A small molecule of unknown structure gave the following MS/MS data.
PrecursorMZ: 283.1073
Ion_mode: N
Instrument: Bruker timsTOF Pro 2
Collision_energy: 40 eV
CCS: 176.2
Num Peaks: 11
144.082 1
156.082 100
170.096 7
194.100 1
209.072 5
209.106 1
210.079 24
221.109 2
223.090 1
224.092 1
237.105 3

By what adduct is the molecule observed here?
[M-H]-
Which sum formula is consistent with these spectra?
C16H16N2O3
Annotated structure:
Cc1ccc2nc(C)c(C(=O)NC3(C(=O)O)CC3)cc2c1
